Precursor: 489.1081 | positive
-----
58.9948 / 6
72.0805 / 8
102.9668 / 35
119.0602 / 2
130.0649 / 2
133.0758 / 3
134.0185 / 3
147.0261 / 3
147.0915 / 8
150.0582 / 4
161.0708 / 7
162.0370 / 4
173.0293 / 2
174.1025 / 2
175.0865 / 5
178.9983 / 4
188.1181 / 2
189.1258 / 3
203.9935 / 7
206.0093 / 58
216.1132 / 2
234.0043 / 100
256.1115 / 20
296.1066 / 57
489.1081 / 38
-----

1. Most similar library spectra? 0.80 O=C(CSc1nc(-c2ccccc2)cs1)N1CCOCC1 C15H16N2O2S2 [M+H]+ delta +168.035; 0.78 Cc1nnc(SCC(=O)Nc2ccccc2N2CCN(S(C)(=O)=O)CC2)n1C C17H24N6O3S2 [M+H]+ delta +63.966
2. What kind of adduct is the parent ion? [M+H]+
3. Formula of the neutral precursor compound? C22H24N4O3S3
4. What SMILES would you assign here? c1cccc(N2CCN(S(C)(=O)=O)CC2)c1NC(=O)CSc1nc(-c2ccccc2)cs1
5. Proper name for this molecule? N-{2-[4-(methylsulfonyl)-1-piperazinyl]phenyl}-2-[(4-phenyl-1,3-thiazol-2-yl)sulfanyl]acetamide
6. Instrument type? Orbitrap ID-X
7. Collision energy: merged NCE 20/30/60
